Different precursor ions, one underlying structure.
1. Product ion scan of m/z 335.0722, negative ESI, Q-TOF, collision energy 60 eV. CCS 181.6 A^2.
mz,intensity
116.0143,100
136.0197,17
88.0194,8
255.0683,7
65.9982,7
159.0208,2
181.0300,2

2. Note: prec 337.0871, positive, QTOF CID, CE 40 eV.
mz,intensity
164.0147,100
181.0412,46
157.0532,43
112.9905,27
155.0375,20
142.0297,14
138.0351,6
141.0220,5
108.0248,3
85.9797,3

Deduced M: 336.0795 from 335.0722 as [M-H]-; 336.0798 from 337.0871 as [M+H]+.
Formula: C15H14ClFN4O2
Fragments: from the [M-H]- precursor, 255.0683 C13H8FN4O-; 116.0143 C7H2NO-; 88.0194 C6H2N-
Smiles: CC(C)c1ncc(Cl)c(C(=O)Nc2ccc(C(N)=O)c(F)c2)n1
Name: N-(4-carbamoyl-3-fluorophenyl)-5-chloro-2-(propan-2-yl)pyrimidine-4-carboxamide
